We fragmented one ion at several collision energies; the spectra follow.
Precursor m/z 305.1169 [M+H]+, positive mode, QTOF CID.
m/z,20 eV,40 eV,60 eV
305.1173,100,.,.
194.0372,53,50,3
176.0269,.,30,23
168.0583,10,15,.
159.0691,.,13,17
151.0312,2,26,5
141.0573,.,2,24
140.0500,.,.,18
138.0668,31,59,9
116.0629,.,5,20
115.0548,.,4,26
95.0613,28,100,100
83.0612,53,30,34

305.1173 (C15H18ClN4O+) is most intense at low collision energy but is overtaken by 95.0613 (C5H7N2+) at high collision energy.
Fragments	194.0372 C10H9ClNO+, 176.0269 C10H7ClN+, 168.0583 C9H11ClN+, 151.0312 C9H8Cl+, 141.0573 C10H7N+, 140.0500 C10H6N+, 138.0668 C6H8N3O+, 116.0629 C9H8+
Formula	C15H17ClN4O
Smiles	Cc1n[nH]cc1CNC(=O)N1CCc2cc(Cl)ccc2C1
